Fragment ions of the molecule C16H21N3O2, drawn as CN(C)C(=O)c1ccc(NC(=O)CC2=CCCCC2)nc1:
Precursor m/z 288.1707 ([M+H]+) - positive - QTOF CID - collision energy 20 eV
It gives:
SHORT (below 5%)	270.1605 [C16H20N3O+]
MEDIUM (5-30%)	123.0813 [C8H11O+]
TALL (above 30% of base peak)	166.0982 [C8H12N3O+] / 192.0775 [C9H10N3O2+] / 288.1707 [C16H22N3O2+]
CCS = 175.9
